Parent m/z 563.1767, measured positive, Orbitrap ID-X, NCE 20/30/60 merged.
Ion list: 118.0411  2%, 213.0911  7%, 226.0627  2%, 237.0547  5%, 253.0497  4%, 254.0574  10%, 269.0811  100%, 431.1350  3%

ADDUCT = [M+H]+
FORMULA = C27H30O13
SMILES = COc1ccc(-c2coc3cc(OC4OC(COC5OCC(O)(CO)C5O)C(O)C(O)C4O)ccc3c2=O)cc1
NAME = 4'-Methoxy-7-[6-O-D-apio-beta-D-furanosyl-beta-D-glucopyranosyloxy]isoflavone
